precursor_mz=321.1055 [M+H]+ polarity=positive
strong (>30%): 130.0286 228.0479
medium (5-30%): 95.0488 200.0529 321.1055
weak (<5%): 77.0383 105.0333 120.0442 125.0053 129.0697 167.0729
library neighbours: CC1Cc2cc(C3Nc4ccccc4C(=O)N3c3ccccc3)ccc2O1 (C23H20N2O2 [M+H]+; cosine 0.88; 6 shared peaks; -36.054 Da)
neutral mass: 320.0983
formula: C19H16N2OS
precursor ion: C19H17N2OS+
fragments: 228.0479 C13H10NOS+; 200.0529 C12H10NS+; 130.0286 C8H4NO+; 120.0442 C7H6NO+; 77.0383 C6H5+
smiles: Cc1ccc(C2Nc3ccccc3C(=O)N2c2ccccc2)s1
instrument: Orbitrap ID-X
collision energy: merged NCE 15/20/60
